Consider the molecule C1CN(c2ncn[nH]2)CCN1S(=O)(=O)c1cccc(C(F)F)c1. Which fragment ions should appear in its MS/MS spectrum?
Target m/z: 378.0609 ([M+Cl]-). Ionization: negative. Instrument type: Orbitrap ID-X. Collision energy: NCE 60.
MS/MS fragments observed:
102.0346 9
109.0516 100 C4H5N4-
122.0410 13
127.0362 16 C7H5F2-
142.0471 43
190.9981 16 C7H5F2O2S-
206.0092 88 C7H6F2NO2S-
